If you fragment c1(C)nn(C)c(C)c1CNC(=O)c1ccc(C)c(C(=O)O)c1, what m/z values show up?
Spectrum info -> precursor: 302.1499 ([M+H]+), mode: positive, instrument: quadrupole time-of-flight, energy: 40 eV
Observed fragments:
strong (>30%): 123.0928 [C7H11N2+]
medium (5-30%): 163.0395 [C9H7O3+] 111.0924 [C6H11N2+]
weak (<5%): 135.0446 [C8H7O2+]
CCS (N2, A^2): 179.2
